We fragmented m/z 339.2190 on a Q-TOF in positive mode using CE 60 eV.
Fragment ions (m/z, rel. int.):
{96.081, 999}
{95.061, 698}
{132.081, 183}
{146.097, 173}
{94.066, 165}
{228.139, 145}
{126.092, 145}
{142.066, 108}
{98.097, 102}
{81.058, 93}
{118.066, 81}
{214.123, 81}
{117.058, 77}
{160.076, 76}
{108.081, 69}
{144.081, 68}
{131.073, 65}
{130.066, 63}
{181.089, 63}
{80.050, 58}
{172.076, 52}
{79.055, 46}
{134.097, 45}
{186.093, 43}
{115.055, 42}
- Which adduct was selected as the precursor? [M+H]+
- Theoretical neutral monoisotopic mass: 338.2107
- Formula, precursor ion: C20H27N4O+
- Identify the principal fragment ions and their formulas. 228.139 C15H18NO+; 146.097 C10H12N+; 142.066 C10H8N+; 132.081 C9H10N+; 126.092 C7H12NO+; 96.081 C6H10N+; 95.061 C5H7N2+; 94.066 C6H8N+
- Formula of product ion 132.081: C9H10N+
- If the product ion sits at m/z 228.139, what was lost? C5H9N3
- Which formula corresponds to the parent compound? C20H26N4O
- Calculate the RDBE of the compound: 10
- Substructures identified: amide, tertiary amine, benzene ring, piperidine, imidazole
- Inferred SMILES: CC1Cc2ccccc2N1C(=O)C1CCN(Cc2nccn2C)CC1
- Name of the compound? 2-methyl-1-{1-[(1-methyl-1H-imidazol-2-yl)methyl]piperidine-4-carbonyl}-2,3-dihydro-1H-indole
